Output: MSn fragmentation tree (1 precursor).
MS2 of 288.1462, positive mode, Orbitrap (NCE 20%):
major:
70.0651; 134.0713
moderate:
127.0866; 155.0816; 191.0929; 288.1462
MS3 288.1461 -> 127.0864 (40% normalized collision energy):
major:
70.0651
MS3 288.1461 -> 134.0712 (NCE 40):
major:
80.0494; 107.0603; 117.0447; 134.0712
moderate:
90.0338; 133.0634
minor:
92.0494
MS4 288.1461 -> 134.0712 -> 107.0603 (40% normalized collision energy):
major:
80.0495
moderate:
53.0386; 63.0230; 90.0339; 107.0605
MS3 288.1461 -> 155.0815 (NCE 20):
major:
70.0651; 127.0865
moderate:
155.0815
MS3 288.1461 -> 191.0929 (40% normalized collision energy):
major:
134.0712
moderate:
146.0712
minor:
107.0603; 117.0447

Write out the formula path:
C14H18N5O2+ -(C8H7N3O)-> C6H11N2O+
C14H18N5O2+ -(C7H10N2O2)-> C7H8N3+ -(CHN)-> C6H7N2+
C14H18N5O2+ -(C7H7N3)-> C7H11N2O2+
C14H18N5O2+ -(C5H7NO)-> C9H11N4O+
Anyone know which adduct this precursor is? [M+H]+
Q: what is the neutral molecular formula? C14H17N5O2
Structure, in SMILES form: O=C(CNC(=O)C1CCCN1)Nc1ccc2cn[nH]c2c1
